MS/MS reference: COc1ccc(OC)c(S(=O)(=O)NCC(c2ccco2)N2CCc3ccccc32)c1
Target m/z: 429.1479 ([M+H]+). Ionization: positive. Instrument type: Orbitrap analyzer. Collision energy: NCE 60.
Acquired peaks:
79.0539 : 3.6
80.0491 : 15.2
81.0332 : 2.2
81.0570 : 6.5
94.0410 : 3.0
95.0488 : 3.7
109.0519 : 100.0
120.0805 : 9.0
125.0594 : 6.1
135.0551 : 4.0
155.0160 : 7.9
